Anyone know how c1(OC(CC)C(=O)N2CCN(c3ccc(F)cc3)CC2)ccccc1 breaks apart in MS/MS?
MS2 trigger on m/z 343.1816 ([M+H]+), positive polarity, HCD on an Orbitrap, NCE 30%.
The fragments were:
(98.096;0.03) [C6H12N+] (107.049;0.15) [C7H7O+] (135.080;1.00) [C9H11O+] (137.064;0.03) [C8H8FN+] (150.071;0.03) [C9H9FN+] (179.098;0.07) [C10H12FN2+] (180.106;0.05) [C10H13FN2+] (181.114;0.26) [C10H14FN2+] (207.093;0.18) [C11H12FN2O+] (221.145;0.32) [C13H18FN2+]
(249.140;0.03) [C14H18FN2O+] (343.181;0.09) [C20H24FN2O2+]
